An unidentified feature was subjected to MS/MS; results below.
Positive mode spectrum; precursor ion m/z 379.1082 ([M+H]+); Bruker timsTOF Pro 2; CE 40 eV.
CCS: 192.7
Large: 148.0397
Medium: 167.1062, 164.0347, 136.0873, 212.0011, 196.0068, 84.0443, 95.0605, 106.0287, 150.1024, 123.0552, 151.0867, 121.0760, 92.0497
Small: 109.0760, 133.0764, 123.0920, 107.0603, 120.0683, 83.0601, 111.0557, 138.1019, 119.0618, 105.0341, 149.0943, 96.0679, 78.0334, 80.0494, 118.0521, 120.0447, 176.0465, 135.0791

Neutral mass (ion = [M+H]+): 379.1082 - 1.0073 = 378.1009 Da.
Note: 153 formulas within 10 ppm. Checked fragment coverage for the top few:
C11H13F3N8O4 -0.7 ppm, 100%
C14H12F2N8O3 +2.3 ppm, 100%
C16H18N4O5S +3.0 ppm, 100%
Fragment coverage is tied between C16H18N4O5S and C11H13F3N8O4; the assignment is C16H18N4O5S (+3.0 ppm, RDBE 10).
How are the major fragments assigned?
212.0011 C8H6NO4S+, loss of C8H13N3O
196.0068 C8H6NO3S+, loss of C8H13N3O2
148.0397 C8H6NO2+, loss of C8H13N3O3S
136.0873 C7H10N3+, loss of C9H9NO5S
84.0443 C4H6NO+, loss of C12H13N3O4S
Fragment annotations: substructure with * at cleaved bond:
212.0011 *S(=O)(=O)c1ccc2c(c1)NC(=O)CO2
148.0397 *c1ccc2c(c1)NC(=O)CO2
84.0443 *NC1CCOC1*
All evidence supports C16H18N4O5S with the connectivity Cn1cc(C2OCCC2NS(=O)(=O)c2ccc3c(c2)NC(=O)CO3)cn1.
